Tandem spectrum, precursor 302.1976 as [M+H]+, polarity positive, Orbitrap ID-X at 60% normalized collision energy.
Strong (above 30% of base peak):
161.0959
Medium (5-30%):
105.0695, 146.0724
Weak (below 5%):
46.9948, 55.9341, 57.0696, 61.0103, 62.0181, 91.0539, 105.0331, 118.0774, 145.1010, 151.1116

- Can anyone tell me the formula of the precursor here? C16H24N5O+
- The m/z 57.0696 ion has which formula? C4H9+
- Telltale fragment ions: 105.0331 = benzoyl, 57.0696 = butyl cation
- Best-fit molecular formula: C16H23N5O
- Proposed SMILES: CCCCn1nnc(NC(=O)c2ccc(C(C)(C)C)cc2)n1
